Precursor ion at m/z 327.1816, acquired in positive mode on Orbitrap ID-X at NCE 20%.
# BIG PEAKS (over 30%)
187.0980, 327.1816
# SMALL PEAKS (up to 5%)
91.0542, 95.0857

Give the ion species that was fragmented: [M+H]+. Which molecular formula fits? C18H22N4O2. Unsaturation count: 10. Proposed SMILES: CCn1c(NC(=O)CCC2CCOCC2)nc2cc(C#N)ccc21.
